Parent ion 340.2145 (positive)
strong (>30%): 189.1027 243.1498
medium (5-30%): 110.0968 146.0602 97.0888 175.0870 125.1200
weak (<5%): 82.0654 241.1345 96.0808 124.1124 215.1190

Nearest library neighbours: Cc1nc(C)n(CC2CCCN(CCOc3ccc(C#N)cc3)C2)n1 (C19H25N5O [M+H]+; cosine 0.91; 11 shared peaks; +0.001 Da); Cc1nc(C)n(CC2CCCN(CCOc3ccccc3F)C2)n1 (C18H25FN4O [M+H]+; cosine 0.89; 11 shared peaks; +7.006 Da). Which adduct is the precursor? [M+H]+. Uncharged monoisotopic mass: 339.2059. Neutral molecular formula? C19H25N5O. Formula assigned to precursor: C19H26N5O+. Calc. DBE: 10. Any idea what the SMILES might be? Cc1nc(C)n(CC2CCCN(CCOc3ccccc3C#N)C2)n1. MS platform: Bruker timsTOF Pro 2. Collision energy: 40 eV.
